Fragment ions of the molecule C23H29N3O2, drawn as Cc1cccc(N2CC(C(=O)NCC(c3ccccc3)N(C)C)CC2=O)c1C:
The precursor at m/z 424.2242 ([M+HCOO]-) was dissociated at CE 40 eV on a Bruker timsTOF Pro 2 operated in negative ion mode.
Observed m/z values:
<mz_values>245.135 245.128 98.025</mz_values>
<intensity_values>18 100 20</intensity_values>
